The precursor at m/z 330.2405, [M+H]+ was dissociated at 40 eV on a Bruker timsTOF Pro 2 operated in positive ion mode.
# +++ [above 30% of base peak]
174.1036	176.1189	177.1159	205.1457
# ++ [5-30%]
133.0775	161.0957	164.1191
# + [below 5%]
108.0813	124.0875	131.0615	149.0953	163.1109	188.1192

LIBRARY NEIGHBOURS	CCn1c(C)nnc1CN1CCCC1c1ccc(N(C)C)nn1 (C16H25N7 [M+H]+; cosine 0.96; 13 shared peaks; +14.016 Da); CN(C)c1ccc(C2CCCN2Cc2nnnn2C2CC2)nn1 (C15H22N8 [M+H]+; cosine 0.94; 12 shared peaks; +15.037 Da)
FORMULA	C17H27N7
FRAGMENTS	205.1457 C11H17N4+; 177.1159 C9H13N4+; 176.1189 C10H14N3+; 174.1036 C10H12N3+; 164.1191 C9H14N3+; 161.0957 C9H11N3+; 133.0775 C8H9N2+; 124.0875 C6H10N3+
GROUPS	tertiary amine; pyrrolidine
SMILES	CC(C)Cn1ncnc1CN1CCCC1c1ccc(N(C)C)nn1
NAME	N,N-dimethyl-6-(1-{[1-(2-methylpropyl)-1H-1,2,4-triazol-5-yl]methyl}pyrrolidin-2-yl)pyridazin-3-amine
